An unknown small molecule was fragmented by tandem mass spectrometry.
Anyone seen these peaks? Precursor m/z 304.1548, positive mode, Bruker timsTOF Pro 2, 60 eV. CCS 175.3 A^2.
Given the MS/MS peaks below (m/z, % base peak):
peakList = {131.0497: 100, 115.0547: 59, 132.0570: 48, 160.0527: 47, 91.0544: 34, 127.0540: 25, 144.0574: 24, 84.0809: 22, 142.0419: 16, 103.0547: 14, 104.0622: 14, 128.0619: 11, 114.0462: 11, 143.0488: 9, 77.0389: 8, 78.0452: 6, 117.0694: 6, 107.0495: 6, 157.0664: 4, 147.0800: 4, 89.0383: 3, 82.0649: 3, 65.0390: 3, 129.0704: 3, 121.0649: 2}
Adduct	[M+H]+
Formula	C17H21NO4
Smiles	COc1cccc(C2CC2C(=O)N2CCC(C)(C(=O)O)C2)c1
Name	1-[2-(3-methoxyphenyl)cyclopropanecarbonyl]-3-methylpyrrolidine-3-carboxylic acid
